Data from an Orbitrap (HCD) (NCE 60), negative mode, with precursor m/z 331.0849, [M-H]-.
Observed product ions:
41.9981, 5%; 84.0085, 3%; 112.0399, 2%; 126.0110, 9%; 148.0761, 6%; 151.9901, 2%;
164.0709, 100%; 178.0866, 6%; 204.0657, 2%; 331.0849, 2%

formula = C17H17ClN2O3
precursor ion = C17H16ClN2O3-
diagnostic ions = 41.9981 = cyanate
rdbe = 10
smiles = C1CC2CC1C1C(=O)N(CC(=O)Nc3cccc(Cl)c3)C(=O)C21
